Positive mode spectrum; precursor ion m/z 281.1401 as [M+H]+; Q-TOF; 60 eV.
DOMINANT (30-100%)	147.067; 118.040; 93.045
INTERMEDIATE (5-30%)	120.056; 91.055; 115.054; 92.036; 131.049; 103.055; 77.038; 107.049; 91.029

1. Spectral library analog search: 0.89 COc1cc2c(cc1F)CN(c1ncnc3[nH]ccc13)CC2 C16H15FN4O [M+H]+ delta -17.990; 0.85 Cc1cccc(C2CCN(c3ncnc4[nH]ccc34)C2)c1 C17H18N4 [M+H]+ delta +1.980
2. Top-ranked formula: C16H16N4O
3. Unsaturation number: 11
4. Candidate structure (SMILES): COc1ccc2c(c1)CN(c1ncnc3[nH]ccc13)CC2
